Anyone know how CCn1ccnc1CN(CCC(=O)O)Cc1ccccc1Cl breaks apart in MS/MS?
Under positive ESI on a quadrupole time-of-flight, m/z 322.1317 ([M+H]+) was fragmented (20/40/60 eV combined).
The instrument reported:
109.0766	999	C6H9N2+
125.0157	346	C7H6Cl+
81.0454	191	C4H5N2+
322.1318	179	C16H21ClN3O2+
226.0632	88	C11H13ClNO2+
